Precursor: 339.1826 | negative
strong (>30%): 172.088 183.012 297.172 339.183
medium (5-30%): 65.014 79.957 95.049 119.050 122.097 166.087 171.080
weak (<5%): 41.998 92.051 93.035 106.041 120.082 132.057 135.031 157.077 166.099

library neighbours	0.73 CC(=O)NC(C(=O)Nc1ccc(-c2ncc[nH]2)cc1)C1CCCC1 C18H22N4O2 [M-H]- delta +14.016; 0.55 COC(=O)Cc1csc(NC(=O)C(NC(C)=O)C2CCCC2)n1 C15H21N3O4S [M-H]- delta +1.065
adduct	[M-H]-
candidate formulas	C19H24N4O2 (-0.1 ppm), C15H29FO7 (+0.4 ppm), C9H22F2N10O2 (+1.0 ppm), C12H24N10S (-2.2 ppm); 18 CHNOPSFCl formulas within 5 ppm
formula	C19H24N4O2
precursor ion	C19H23N4O2-
fragments	297.172 C17H21N4O-, 172.088 C10H10N3-, 122.097 C8H12N-
smiles	CC(=O)NC1(C(=O)Nc2cc(C)n(-c3ccccc3)n2)CCCCC1
instrument	Orbitrap ID-X, MSn scans merged into one pseudo-MS2
collision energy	NCE 20/30/40/60 merged
